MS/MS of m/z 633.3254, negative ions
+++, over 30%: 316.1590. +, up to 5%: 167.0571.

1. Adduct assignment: [2M-H]-
2. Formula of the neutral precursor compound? C13H21F2N5O2
3. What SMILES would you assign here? COCc1nnc(CNC(=O)N2CC(C)C(F)(F)C(C)C2)[nH]1
4. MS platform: Bruker timsTOF Pro 2
5. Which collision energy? 20 eV
6. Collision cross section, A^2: 238.5
